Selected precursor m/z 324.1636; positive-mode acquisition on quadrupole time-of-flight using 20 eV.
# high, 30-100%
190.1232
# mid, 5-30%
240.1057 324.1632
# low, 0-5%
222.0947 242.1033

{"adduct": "[M+H]+", "neutral_mass": "323.1555", "candidate_formulas": "C17H25NO3S (+2.5 ppm), C15H27F2NS2 (+3.2 ppm), C18H18FN5 (+5.3 ppm), C10H19F6N5 (+5.8 ppm), C14H23F2NO5 (+5.9 ppm); 26 CHNOPSFCl formulas within 10 ppm", "formula": "C17H25NO3S", "smiles": "CC(C)(C)C(=O)Nc1cccc(CS(=O)C2CCOCC2)c1"}
